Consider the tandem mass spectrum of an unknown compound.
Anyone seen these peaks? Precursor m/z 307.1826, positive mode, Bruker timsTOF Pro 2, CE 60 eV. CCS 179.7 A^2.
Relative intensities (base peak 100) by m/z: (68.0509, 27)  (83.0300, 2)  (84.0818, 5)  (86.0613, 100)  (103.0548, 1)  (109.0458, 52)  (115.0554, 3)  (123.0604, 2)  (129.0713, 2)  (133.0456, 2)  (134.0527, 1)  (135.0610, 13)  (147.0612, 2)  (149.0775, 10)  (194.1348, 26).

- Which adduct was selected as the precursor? [M+H]+
- Product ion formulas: 109.0458 C7H6F+, 86.0613 C4H8NO+, 68.0509 C4H6N+
- Empirical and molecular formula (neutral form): C17H23FN2O2
- IHD? 7
- Can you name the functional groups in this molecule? amide, alcohol, secondary amine, benzene ring, piperidine, pyrrolidine, aryl fluoride
- Structure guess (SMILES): O=C(C1CC(O)CN1)N1CCC(Cc2cccc(F)c2)CC1
